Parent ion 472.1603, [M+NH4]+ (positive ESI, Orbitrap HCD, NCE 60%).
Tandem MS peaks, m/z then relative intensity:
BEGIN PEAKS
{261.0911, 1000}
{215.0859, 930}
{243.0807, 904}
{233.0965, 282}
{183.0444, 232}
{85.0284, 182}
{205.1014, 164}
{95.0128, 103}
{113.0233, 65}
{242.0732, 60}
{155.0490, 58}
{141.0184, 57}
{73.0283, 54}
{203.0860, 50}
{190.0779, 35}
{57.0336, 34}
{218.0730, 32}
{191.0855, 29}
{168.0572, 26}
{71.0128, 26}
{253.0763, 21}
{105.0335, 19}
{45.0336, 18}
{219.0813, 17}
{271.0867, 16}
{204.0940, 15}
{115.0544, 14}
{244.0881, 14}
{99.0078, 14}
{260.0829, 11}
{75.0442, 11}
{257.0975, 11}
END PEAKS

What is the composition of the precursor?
C24H26NO9+
Q: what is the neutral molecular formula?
C24H22O9
How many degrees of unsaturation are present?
14
Detected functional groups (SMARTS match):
carboxylic acid, phenol, alcohol, glycoside, benzene ring
What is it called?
Echoside C
Structure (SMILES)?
O=C(O)C1OC(Oc2c(-c3ccccc3)cc(O)c(-c3ccccc3)c2O)C(O)C(O)C1O
